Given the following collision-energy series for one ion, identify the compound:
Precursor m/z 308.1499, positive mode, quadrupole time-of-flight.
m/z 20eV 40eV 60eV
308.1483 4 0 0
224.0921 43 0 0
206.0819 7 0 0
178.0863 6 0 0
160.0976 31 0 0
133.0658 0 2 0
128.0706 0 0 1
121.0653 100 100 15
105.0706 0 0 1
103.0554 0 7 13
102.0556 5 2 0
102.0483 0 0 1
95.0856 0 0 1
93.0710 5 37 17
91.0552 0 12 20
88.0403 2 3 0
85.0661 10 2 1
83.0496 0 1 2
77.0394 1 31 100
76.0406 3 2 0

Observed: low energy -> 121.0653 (C8H9O+) base peak; high energy -> 77.0394 (C6H5+) base peak.
- Ion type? [M+H]+
- For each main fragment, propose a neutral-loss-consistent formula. 224.0921 C11H14NO4+; 160.0976 C7H14NO3+; 121.0653 C8H9O+; 103.0554 C8H7+; 93.0710 C7H9+; 91.0552 C7H7+; 85.0661 C5H9O+; 77.0394 C6H5+
- So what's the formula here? C16H21NO5
- Structure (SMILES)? CC(Oc1ccccc1)C(=O)N(CC(=O)O)C1CCOCC1
